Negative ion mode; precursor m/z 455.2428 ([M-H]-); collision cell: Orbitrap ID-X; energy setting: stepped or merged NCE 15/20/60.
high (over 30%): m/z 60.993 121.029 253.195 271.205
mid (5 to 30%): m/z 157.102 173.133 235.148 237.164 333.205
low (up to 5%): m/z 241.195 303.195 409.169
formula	C27H36O6
smiles	C=C1C(O)C(OC(=O)c2ccccc2)C2C(C)(C(=O)O)CCCC2(C)C1CCC(C)=CCO
